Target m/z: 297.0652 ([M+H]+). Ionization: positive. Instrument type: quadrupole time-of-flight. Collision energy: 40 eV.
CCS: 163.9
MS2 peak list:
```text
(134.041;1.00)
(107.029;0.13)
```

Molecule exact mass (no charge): 296.0573
Best-fit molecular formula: C14H8F4N2O
Structure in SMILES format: N#Cc1ccc(Cn2cc(C(F)(F)F)ccc2=O)c(F)c1
